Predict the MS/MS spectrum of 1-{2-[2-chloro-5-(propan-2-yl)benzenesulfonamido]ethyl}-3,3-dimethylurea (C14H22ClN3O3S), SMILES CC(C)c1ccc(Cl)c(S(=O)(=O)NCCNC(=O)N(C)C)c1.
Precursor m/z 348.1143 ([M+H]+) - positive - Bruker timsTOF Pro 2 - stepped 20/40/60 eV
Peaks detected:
MID-SIZE PEAKS, 5-30%	115.0549 [C9H7+],117.0704 [C9H9+],181.0532,217.0091 [C9H10ClO2S+]
BIG PEAKS, >30%	72.0451 [C3H6NO+],115.0873 [C5H11N2O+],303.0567 [C12H16ClN2O3S+],348.1151 [C14H23ClN3O3S+]
Ion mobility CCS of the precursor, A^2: 181.8
